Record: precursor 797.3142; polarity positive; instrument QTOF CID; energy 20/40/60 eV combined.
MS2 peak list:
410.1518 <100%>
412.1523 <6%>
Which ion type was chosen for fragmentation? [2M+Na]+. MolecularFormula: C20H25N3O3S.
